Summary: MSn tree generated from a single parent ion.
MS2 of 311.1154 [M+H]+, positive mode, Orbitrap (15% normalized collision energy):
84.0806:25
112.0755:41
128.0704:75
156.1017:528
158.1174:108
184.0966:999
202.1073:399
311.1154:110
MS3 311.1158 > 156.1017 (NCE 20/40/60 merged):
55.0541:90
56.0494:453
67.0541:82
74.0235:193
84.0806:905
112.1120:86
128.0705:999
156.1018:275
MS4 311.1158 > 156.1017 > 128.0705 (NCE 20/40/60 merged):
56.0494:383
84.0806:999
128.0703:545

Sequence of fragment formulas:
C15H20ClN2O3+ -(C7H6ClNO)-> C8H14NO2+ -(C2H4)-> C6H10NO2+
Q: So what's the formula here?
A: C15H19ClN2O3
Q: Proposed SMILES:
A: CCOC(=O)C1CCN(C(=O)Nc2ccccc2Cl)CC1
